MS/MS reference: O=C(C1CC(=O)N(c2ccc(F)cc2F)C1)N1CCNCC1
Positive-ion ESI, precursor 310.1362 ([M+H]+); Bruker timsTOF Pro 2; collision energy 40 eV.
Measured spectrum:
**S, > 30 %** 142.047
**M, 5–30 %** 87.092, 95.029, 98.060, 126.055, 140.031, 141.102, 169.097, 196.057
**W, ≤ 5 %** 85.076, 113.072, 168.062
